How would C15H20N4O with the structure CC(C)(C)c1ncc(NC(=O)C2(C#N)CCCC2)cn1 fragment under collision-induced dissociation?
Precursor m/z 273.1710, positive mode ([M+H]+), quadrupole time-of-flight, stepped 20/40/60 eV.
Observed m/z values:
#Mass  relative abundance  assignment
122.035  7  C5H4N3O+
136.088  8  C7H10N3+
148.051  10
162.067  8  C8H8N3O+
163.075  11  C8H9N3O+
178.098  48  C9H12N3O+
258.147  5  C14H18N4O+
273.172  100  C15H21N4O+
CCS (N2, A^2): 175.0
